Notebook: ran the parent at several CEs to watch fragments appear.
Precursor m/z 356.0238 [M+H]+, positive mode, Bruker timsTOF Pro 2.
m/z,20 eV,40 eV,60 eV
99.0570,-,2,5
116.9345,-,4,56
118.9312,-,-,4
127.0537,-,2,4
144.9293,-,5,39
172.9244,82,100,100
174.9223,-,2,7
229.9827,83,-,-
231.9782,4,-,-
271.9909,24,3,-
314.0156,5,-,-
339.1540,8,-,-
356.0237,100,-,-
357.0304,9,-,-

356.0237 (C13H15BrN3O4+) rules the low-energy spectrum, and 172.9244 (C5H2BrO2+) rules the high-energy one.
Q: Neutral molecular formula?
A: C13H14BrN3O4
Q: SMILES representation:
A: N1(C(=O)c2coc(Br)c2)CC(C)OC(c2nnc(C)o2)C1
